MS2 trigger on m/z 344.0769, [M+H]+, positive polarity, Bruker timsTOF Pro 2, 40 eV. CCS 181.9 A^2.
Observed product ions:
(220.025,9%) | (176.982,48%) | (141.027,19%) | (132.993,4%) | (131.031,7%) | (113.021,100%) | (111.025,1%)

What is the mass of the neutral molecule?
343.0690
Peak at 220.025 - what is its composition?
C8H8F2NO2S+
Which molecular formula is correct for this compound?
C15H15F2NO4S
Degree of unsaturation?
8
Which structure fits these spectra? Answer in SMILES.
COc1ccccc1OCCNS(=O)(=O)c1cc(F)cc(F)c1
